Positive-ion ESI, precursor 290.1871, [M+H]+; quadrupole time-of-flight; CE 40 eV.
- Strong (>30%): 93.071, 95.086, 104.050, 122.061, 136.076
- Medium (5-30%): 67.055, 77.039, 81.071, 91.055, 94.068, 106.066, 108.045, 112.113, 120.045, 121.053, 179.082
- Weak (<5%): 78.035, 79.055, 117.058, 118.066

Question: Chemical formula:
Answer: C16H23N3O2
Question: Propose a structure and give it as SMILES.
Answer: COc1ncccc1CCNC(=O)N1CC(CC2CC2)C1
